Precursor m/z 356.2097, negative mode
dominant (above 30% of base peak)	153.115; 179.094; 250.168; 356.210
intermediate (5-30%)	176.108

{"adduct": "[M-H]-", "neutral_mass": "357.2165", "formula": "C19H27N5O2", "fragments": "250.168 C12H20N5O-; 179.094 C8H11N4O-; 153.115 C7H13N4-", "smiles": "CC1(C)CN(C(=O)NCc2n[nH]c(C(C)(C)C)n2)Cc2ccccc2O1", "name": "N-[(5-tert-butyl-1H-1,2,4-triazol-3-yl)methyl]-2,2-dimethyl-2,3,4,5-tetrahydro-1,4-benzoxazepine-4-carboxamide", "instrument": "Bruker timsTOF Pro 2", "collision_energy": "20 eV", "ccs": "194.0"}
